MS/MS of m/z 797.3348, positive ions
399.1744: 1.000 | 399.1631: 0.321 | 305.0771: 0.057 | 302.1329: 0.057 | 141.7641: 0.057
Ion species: [2M+H]+. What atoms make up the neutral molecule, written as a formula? C20H23ClN6O. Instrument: Bruker timsTOF Pro 2. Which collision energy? stepped 20/40/60 eV.
